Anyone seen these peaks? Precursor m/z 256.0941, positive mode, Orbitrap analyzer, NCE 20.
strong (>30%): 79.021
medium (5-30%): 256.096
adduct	[M+Na]+
candidate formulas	C11H17F2NS (-0.4 ppm), C13H15NO3 (-1.3 ppm), C7H16N5O2P (+3.1 ppm), C8H15F4NO2 (+4.2 ppm), C6H15N7OS (-4.3 ppm); 6 CHNOPSFCl formulas within 5 ppm
formula	C13H15NO3
